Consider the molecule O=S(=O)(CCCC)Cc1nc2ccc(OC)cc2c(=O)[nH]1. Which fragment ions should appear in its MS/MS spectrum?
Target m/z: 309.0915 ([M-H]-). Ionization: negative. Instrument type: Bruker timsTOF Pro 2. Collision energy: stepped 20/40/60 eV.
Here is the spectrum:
309.092 1000 "C14H17N2O4S-", 174.043 630 "C9H6N2O2-", 173.036 521 "C9H5N2O2-", 189.067 171 "C10H9N2O2-", 294.068 168 "C13H14N2O4S-", 146.048 81 "C8H6N2O-", 189.030 75, 188.059 73 "C10H8N2O2-"
CCS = 172.3
